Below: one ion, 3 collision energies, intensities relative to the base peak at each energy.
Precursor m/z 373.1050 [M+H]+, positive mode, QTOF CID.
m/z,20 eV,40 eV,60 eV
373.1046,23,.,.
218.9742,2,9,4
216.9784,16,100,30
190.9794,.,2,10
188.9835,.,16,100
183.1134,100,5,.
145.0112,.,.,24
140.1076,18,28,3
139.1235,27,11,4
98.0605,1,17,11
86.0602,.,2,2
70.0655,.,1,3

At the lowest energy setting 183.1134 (C9H15N2O2+) is the base peak; at the highest, 188.9835 (C10H5S2+) is.
Formula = C19H20N2O2S2
Smiles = CC(CNC(=O)c1cc2sc3ccccc3c2s1)CN1CCCC1=O
